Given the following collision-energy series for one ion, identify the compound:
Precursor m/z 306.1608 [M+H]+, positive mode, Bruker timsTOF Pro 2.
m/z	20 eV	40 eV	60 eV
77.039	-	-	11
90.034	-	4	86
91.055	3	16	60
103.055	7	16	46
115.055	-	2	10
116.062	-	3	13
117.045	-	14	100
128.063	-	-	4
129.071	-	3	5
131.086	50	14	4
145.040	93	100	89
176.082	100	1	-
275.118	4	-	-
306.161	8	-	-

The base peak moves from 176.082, C9H10N3O+, at the lowest energy to 117.045, C7H5N2+, at the highest.
Question: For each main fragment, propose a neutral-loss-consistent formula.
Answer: 176.082 C9H10N3O+, 145.040 C8H5N2O+, 131.086 C10H11+, 117.045 C7H5N2+, 116.062 C9H8+, 103.055 C8H7+, 91.055 C7H7+, 90.034 C6H4N+
Question: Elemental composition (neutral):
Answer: C19H19N3O
Question: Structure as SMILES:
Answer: c1cc(C(=O)N(C)CC2(c3ccccc3)CC2)c2[nH]ncc2c1
